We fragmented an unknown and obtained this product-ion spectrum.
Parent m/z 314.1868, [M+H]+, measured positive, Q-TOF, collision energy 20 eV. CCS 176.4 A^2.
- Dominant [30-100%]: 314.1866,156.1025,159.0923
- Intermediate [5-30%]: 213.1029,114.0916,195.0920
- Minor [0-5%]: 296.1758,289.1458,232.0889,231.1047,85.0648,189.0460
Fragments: 213.1029 C13H13N2O+; 195.0920 C13H11N2+; 159.0923 C10H11N2+; 156.1025 C8H14NO2+; 114.0916 C6H12NO+
Formula: C18H23N3O2
Groups: amide; benzene ring; pyridine
Smiles: Cc1ccc2cccc(NC(=O)CCNC(=O)C(C)(C)C)c2n1
